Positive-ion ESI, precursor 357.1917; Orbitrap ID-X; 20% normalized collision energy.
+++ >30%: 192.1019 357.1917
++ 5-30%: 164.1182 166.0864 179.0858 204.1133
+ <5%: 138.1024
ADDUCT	[M+H]+
PRECURSOR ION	C19H25N4O3+
FORMULA	C19H24N4O3
RDBE	10
GROUPS	lactam, methoxy, benzene ring, pyrimidine
SMILES	COc1cc(OC)cc(N2CCC(N(C)c3nc(C)cc(C)n3)C2=O)c1
NAME	1-(3,5-dimethoxyphenyl)-3-[(4,6-dimethylpyrimidin-2-yl)(methyl)amino]pyrrolidin-2-one
